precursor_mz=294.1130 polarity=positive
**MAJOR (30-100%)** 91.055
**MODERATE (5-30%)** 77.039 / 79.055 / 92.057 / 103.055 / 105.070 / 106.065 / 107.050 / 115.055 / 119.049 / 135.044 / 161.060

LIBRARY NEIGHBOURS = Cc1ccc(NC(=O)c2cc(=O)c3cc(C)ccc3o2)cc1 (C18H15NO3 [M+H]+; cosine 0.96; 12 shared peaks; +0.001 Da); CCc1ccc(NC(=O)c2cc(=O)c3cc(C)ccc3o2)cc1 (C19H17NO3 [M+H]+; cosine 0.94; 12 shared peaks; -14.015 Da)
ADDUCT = [M+H]+
FORMULA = C18H15NO3
DIAGNOSTIC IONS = 77.039 = phenyl
GROUPS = amide, benzene ring
SMILES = Cc1ccc(NC(=O)c2cc(=O)c3ccc(C)cc3o2)cc1
NAME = 7-methyl-N-(4-methylphenyl)-4-oxo-4H-chromene-2-carboxamide
INSTRUMENT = Bruker timsTOF Pro 2
COLLISION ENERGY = 60 eV
CCS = 174.0
